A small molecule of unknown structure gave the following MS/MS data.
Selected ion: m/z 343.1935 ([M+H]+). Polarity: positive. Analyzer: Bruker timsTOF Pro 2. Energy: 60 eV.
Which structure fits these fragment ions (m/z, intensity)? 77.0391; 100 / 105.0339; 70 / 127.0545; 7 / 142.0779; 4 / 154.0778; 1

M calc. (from [M+H]+): 343.1935 - 1.0073 = 342.1862 Da
At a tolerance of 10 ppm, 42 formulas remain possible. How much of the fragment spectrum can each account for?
C21H27ClN2 -0.2 ppm, 100%
C19H23FN4O +1.9 ppm, 100%
C22H22N4 +5.2 ppm, 100%
C21H26O4 +9.1 ppm, 100%
C19H23FN4O and C22H22N4 explain the fragments about equally well. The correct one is C19H23FN4O (+1.9 ppm, RDBE 10).
MS2 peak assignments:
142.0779 C6H9FN3+, loss of C13H15NO
105.0339 C7H5O+, loss of C12H19FN4; benzoyl
77.0391 C6H5+, loss of C13H19FN4O; phenyl
Which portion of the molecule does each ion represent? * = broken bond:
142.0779 *Nc1ncnc(CC)c1F
105.0339 *C(=O)c1ccccc1
77.0391 *c1ccccc1
These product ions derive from CCc1ncnc(NCC2CCN(C(=O)c3ccccc3)CC2)c1F, molecular formula C19H23FN4O.
